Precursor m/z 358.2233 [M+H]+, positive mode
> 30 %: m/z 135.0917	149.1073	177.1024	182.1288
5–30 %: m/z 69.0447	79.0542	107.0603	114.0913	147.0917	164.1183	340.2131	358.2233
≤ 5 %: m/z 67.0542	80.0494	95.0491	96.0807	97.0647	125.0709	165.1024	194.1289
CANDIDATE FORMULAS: C19H35NOS2 (0.0 ppm), C19H27N5O2 (-1.3 ppm), C16H33F2NO3S (+3.1 ppm), C16H28FN5O3 (-4.5 ppm); 16 CHNOPSFCl formulas within 5 ppm
FORMULA: C19H27N5O2
PRECURSOR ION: C19H28N5O2+
GROUPS: amide, alcohol, pyrazole
SMILES: O=C(CCc1n[nH]c2c1CCCC2)NC1CC(Cn2cccn2)CC1O
INSTRUMENT: Orbitrap ID-X, MSn scans merged into one pseudo-MS2
COLLISION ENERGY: stepped or merged NCE 20/30/40/60
